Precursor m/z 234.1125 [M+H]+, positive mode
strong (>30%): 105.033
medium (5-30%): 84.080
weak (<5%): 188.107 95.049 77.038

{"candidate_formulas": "C13H15NO3 (+0.1 ppm), C11H17F2NS (+1.1 ppm), C8H16ClN5O (+3.8 ppm), C7H16N5O2P (+4.6 ppm), C10H16FNO4 (-4.8 ppm); 6 CHNOPSFCl formulas within 5 ppm", "formula": "C13H15NO3", "fragments": "188.107 C12H14NO+; 105.033 C7H5O+; 84.080 C5H10N+", "neutral_losses": "CH2O2 (formic acid (or H2O + CO)) to 188.107", "smiles": "CC1(C(=O)O)CCCN1C(=O)c1ccccc1", "name": "1-benzoyl-2-methylpyrrolidine-2-carboxylic acid", "instrument": "Orbitrap ID-X", "collision_energy": "NCE 30"}
